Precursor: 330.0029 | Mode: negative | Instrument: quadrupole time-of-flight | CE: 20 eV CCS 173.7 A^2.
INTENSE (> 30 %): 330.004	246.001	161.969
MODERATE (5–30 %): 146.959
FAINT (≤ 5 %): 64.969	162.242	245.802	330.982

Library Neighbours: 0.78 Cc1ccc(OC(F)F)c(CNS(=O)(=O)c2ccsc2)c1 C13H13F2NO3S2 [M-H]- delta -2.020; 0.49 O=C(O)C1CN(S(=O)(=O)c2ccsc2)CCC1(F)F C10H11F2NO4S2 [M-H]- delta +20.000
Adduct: [M-H]-
Neutral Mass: 331.0104
Candidate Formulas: C13H14ClNO3S2 (-0.6 ppm), C14HF4N5O (-4.7 ppm), C8H8F3N3O6S (+4.8 ppm), C13H8F3NO4S (-7.4 ppm), C8H12Cl2FN5O2S (+8.8 ppm); 91 CHNOPSFCl formulas within 10 ppm
Formula: C13H14ClNO3S2
Fragments: 246.001 C9H9ClNO3S-, 161.969 C4H4NO2S2-, 146.959 C4H3O2S2-
Smiles: c1cc(S(=O)(=O)NCc2ccc(Cl)cc2OCC)cs1
